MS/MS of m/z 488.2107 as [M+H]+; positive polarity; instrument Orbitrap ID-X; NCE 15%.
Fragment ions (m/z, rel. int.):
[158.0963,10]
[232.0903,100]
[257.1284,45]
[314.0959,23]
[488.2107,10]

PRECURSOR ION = C27H30N5O2S+
FORMULA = C27H29N5O2S
RDBE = 16
GROUPS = amide, thioether, benzene ring, indole, pyrazole
SMILES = Cc1ccc2[nH]cc(CCNC(=O)CCC(=O)N3CCSc4c3c(C)nn4-c3ccccc3)c2c1
